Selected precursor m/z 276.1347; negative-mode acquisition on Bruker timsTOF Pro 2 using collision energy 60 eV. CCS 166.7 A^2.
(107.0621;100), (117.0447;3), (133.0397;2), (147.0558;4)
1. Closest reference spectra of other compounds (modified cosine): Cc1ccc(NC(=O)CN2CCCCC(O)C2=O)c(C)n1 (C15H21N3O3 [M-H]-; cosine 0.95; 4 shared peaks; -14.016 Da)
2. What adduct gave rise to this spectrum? [M-H]-
3. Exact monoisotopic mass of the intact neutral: 277.1426
4. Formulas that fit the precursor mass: C8H20N7O2P (+1.3 ppm), C14H19N3O3 (-2.4 ppm), C14H22ClF2N (+3.9 ppm), C12H18F3N3O (+6.4 ppm), C10H15N9O (+7.3 ppm); 12 CHNOPSFCl formulas within 10 ppm
5. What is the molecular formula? C14H19N3O3
6. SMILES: Cc1ncccc1NC(=O)CN1CCCCC(O)C1=O
